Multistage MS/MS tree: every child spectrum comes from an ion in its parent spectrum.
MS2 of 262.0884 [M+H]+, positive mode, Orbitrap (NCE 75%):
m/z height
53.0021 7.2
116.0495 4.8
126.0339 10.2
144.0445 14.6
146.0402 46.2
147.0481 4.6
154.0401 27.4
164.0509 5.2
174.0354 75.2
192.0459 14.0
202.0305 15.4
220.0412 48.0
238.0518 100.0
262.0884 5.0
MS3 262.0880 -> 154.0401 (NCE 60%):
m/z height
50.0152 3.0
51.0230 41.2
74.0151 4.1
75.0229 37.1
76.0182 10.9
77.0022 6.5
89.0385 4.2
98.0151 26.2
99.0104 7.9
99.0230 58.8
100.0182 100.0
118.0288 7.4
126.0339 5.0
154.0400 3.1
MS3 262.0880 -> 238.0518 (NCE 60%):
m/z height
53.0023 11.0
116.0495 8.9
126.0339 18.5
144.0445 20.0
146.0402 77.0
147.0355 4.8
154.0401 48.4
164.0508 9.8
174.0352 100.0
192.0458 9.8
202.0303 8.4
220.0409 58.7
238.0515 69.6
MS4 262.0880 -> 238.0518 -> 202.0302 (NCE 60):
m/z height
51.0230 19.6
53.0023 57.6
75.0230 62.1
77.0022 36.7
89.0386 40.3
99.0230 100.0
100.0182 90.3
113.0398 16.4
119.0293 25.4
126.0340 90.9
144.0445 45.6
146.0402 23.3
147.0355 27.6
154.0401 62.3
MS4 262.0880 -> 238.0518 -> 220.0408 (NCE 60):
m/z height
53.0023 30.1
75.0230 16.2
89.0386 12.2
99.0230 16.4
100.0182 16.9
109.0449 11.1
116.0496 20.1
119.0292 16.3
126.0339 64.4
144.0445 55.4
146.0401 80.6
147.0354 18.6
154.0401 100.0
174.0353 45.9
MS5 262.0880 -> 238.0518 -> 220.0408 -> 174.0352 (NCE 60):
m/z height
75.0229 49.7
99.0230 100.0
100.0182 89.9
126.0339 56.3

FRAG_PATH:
C14H13FNO3+ -(FH5)-> C14H8NO3+ -(H4O2)-> C14H4NO+
C14H13FNO3+ -(FH5)-> C14H8NO3+ -(H2O)-> C14H6NO2+ -(CH2O2)-> C13H4N+
Molecular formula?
C14H12FNO3
Structure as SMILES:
CC1CCc2cc(F)cc3c(=O)c(C(=O)O)cn1c23
Compound:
flumequine
